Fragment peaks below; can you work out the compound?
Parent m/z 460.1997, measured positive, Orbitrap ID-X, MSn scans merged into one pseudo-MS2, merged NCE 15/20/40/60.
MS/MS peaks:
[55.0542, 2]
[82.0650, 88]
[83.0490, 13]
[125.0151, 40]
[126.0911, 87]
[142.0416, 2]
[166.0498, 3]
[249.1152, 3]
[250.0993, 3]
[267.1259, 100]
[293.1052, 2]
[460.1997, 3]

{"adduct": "[M+H]+", "formula": "C24H30ClN3O4", "smiles": "CCOC(=O)c1c(C)[nH]c(C(=O)N2CCC(CC(=O)NCc3ccccc3Cl)CC2)c1C"}
